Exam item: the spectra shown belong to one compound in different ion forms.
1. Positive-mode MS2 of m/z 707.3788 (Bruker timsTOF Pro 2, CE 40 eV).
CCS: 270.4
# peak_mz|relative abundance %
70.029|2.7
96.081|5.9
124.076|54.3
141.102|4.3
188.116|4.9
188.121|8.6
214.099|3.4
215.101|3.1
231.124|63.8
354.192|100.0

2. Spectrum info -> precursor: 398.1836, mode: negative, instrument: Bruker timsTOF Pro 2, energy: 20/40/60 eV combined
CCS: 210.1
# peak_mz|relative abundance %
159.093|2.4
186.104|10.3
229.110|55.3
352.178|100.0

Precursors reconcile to 353.1858 from 707.3788 as [2M+H]+, 353.1854 from 398.1836 as [M+HCOO]-.
1. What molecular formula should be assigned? C19H23N5O2
2. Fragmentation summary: from the [M+HCOO]- precursor, 352.178 C19H22N5O2-; 229.110 C12H13N4O-; 186.104 C11H12N3-
3. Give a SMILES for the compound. Cc1ccc(-n2cc(NC(=O)NC3CC(=O)N(C4CC4)C3)cn2)c(C)c1
4. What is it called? 1-(1-cyclopropyl-5-oxopyrrolidin-3-yl)-3-[1-(2,4-dimethylphenyl)-1H-pyrazol-4-yl]urea
